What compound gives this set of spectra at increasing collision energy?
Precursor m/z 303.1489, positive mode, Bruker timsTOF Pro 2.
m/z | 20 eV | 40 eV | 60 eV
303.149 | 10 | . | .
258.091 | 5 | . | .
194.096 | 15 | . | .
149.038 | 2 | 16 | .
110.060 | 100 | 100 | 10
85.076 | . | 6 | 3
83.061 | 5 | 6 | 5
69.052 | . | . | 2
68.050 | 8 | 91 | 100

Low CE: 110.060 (C6H8NO+) most intense. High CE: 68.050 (C4H6N+) most intense.
- Which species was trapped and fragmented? [M+H]+
- Assign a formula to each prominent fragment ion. 194.096 C6H16N3O2S+; 110.060 C6H8NO+; 68.050 C4H6N+
- Composition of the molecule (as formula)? C12H22N4O3S
- Top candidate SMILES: n1oc(C)c(CN2CCN(S(=O)(=O)N(C)C)CC2)c1C
